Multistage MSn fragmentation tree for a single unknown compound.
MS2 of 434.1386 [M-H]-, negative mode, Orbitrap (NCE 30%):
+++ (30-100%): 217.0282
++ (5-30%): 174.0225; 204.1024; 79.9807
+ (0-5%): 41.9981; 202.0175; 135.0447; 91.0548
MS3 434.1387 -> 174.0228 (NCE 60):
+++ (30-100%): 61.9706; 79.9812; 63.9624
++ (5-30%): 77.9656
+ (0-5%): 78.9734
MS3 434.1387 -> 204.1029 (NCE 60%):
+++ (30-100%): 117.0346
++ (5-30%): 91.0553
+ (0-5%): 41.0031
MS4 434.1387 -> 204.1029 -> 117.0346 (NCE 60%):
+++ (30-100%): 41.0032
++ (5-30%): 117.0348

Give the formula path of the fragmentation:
C20H24N3O6S- -(C14H16N2O3)-> C6H8NO3S-
C20H24N3O6S- -(C8H10N2O4S)-> C12H14NO2- -(C4H9NO)-> C8H5O-
Q: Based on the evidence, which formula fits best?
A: C20H25N3O6S
Q: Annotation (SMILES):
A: Cc1oc(C)c(S(N)(=O)=O)c1C(=O)NCC(C(=O)N1CCOCC1)c1ccccc1
